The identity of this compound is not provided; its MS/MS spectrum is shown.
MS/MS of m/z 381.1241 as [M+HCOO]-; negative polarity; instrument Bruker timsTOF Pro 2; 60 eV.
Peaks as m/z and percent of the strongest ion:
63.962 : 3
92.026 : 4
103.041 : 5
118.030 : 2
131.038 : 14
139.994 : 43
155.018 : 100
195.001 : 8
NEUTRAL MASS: 336.1256
PRECURSOR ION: C16H21N4O5S-
FRAGMENTS: 155.018 C7H7O2S-
FORMULA: C15H20N4O3S
RDBE: 8
GROUPS: urea; benzene ring; pyrazole
SMILES: CN(Cc1cnn(C)c1)C(=O)NCc1ccc(S(C)(=O)=O)cc1
